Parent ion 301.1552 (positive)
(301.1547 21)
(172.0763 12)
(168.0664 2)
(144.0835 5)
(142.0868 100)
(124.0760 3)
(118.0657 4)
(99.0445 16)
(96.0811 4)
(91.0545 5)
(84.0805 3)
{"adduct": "[M+H]+", "candidate_formulas": "C12H23F3N2OS (-1.3 ppm), C17H20N2O3 (+1.8 ppm), C8H25N6O2PS (-6.0 ppm), C9H25ClN6OS (-6.6 ppm), C17H23ClF2 (+7.6 ppm); 33 CHNOPSFCl formulas within 10 ppm", "formula": "C17H20N2O3", "fragments": "172.0763 C11H10NO+; 142.0868 C7H12NO2+; 124.0760 C7H10NO+; 118.0657 C8H8N+; 99.0445 C5H7O2+; 96.0811 C6H10N+; 91.0545 C7H7+", "diagnostic_ions": "84.0805 = tetrahydropyridinium (piperidine type)", "groups": "carboxylic acid, tertiary amine, benzene ring, piperidine", "name": "1-{[3-(4-methylphenyl)-1,2-oxazol-5-yl]methyl}piperidine-3-carboxylic acid", "smiles": "Cc1ccc(-c2cc(CN3CCCC(C(=O)O)C3)on2)cc1", "instrument": "Bruker timsTOF Pro 2", "collision_energy": "stepped 20/40/60 eV", "ccs": "179.6"}
